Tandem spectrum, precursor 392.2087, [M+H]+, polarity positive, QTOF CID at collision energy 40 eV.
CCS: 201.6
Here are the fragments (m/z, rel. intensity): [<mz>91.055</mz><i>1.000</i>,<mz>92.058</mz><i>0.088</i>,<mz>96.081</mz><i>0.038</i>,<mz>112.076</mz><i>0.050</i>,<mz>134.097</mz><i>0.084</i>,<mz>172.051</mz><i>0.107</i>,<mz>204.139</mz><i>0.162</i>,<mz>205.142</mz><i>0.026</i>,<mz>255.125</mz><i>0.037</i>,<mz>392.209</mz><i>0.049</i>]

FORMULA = C22H25N5O2
NAME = N-[1-benzyl-3-(hydroxymethyl)piperidin-4-yl]-3-(1H-1,2,4-triazol-1-yl)benzamide
SMILES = O=C(NC1CCN(Cc2ccccc2)CC1CO)c1cccc(-n2cncn2)c1
